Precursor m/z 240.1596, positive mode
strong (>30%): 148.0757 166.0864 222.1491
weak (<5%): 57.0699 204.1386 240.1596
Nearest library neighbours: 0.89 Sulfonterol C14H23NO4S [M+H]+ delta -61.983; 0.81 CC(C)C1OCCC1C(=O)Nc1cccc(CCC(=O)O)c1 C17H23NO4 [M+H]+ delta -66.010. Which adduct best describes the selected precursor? [M+H]+. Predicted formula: C13H21NO3. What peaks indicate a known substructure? 57.0699 = butyl cation. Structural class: Benzenoids > Benzene and substituted derivatives > Benzyl alcohols. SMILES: CC(C)(C)NCC(O)c1ccc(O)c(CO)c1. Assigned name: Salbutamol. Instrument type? Orbitrap ID-X. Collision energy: 20% (normalized).
